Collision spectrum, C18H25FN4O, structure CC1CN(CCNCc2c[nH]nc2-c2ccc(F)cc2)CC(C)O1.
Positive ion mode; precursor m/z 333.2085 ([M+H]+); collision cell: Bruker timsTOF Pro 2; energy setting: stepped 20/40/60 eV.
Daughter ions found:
|m/z|Relative intensity|annotation|
|---:|---:|---:|
|84.081|77|C5H10N+|
|95.030|36|C6H4F+|
|98.096|28|C6H12N+|
|101.039|41||
|116.107|33|C6H14NO+|
|121.045|98||
|124.113|29|C8H14N+|
|128.050|51|C9H6N+|
|134.041|38||
|135.048|44||
|142.123|835|C8H16NO+|
|148.056|360||
|158.041|196|C10H5FN+|
|159.150|755|C8H19N2O+|
|175.067|1000|C10H8FN2+|
|218.110|33|C12H13FN3+|
|333.209|318|C18H26FN4O+|
CCS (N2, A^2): 170.9
